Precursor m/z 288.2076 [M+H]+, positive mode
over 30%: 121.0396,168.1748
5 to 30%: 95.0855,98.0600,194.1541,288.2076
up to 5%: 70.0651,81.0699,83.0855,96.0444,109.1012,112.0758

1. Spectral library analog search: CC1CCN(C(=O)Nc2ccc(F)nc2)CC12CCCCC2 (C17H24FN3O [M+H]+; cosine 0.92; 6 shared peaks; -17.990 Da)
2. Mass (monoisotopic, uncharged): 287.1998
3. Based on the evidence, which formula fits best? C17H25N3O
4. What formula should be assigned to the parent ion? C17H26N3O+
5. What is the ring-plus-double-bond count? 7
6. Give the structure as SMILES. O=C(Nc1ccncc1)N1CCCC1CC1CCCCC1
7. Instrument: Orbitrap ID-X
8. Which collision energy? NCE 30%
